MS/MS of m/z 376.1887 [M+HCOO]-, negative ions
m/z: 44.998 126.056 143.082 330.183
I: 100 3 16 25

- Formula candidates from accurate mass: C10H27ClFN7O2 (+1.9 ppm), C16H30NO4P (-2.3 ppm), C18H25N3O3 (+2.7 ppm), C12H27F2N3O5 (-4.2 ppm), C15H29ClF3NO (+4.6 ppm); 12 CHNOPSFCl formulas within 5 ppm
- Elemental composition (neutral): C18H25N3O3
- What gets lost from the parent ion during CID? CH2O2 (formic acid from the adduct) to 330.183
- Elucidated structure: Cc1ccc2c(c1)C(NC(=O)NCC1CCC(C(N)=O)O1)C(C)C2
- Instrument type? Orbitrap ID-X
- Energy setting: 20% (normalized)
